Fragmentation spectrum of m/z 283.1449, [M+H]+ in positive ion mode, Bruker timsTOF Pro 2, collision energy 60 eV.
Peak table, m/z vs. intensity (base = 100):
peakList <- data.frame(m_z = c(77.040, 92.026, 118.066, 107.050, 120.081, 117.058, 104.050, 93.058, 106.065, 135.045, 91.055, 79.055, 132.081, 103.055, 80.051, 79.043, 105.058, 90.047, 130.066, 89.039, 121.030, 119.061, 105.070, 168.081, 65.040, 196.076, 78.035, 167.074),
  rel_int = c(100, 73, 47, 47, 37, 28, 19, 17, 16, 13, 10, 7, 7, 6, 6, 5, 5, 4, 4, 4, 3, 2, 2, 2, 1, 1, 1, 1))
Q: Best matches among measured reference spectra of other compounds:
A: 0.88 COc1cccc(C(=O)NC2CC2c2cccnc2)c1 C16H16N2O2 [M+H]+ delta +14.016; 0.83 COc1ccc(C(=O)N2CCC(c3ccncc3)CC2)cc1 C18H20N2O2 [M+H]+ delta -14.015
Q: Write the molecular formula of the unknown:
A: C17H18N2O2
Q: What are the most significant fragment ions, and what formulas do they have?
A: 118.066 C8H8N+, 92.026 C6H4O+, 77.040 C6H5+
Q: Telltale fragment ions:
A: 135.045 = methylenedioxybenzyl or methoxybenzoyl, 77.040 = phenyl
Q: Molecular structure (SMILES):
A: COc1cccc(C(=O)N2CCC(c3ccncc3)C2)c1
